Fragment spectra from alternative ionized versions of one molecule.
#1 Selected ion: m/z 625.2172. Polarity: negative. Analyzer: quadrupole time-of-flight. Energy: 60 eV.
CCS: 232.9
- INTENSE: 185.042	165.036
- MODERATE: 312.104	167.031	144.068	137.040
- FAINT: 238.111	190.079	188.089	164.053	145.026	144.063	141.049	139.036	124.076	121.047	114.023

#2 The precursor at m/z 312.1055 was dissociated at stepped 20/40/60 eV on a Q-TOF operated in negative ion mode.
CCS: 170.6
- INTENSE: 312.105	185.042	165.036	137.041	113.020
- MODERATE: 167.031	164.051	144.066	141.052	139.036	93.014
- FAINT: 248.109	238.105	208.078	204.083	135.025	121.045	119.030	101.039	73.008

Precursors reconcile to 313.1122 from 625.2172 as [2M-H]-, 313.1128 from 312.1055 as [M-H]-.
What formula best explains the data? C15H17F2NO4. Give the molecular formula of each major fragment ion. from the [M-H]- precursor, 167.031 C9H5F2O-; 144.066 C6H10NO3-; 141.052 C8H7F2-; 113.020 C6H3F2-; 93.014 C6H2F-. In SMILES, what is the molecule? O=C(O)CC1CN(C(=O)CCc2cc(F)ccc2F)CCO1.
